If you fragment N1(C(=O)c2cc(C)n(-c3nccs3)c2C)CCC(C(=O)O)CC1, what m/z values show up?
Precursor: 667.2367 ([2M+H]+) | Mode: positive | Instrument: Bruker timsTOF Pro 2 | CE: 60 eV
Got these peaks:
#1 128.0700|149 C6H10NO2+
#2 138.0562|145 C7H8NO2+
#3 205.0434|999 C10H9N2OS+
CCS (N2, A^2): 244.0
